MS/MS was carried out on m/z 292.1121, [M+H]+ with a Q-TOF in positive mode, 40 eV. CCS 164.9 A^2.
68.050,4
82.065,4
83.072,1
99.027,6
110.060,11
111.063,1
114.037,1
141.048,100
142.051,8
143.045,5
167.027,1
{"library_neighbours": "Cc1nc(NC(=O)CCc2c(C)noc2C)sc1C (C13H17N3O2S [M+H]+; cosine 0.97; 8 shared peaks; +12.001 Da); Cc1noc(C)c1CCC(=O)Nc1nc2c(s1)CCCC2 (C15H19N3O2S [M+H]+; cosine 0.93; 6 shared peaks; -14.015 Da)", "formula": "C14H17N3O2S", "smiles": "C1CCc2nc(NC(=O)CCc3c(C)noc3C)sc21"}
